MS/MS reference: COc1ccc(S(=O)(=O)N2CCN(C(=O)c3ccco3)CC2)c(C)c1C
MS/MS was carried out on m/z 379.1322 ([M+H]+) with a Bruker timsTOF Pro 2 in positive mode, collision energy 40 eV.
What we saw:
<mass_to_charge>79.054 91.054 105.070 107.086 115.055 117.070 135.081 151.076</mass_to_charge>
<rel_int>18 34 100 41 10 15 38 25</rel_int>
<ion>"" "C7H7+" "C8H9+" "C8H11+" "C9H7+" "C9H9+" "C9H11O+" "C9H11O2+"</ion>
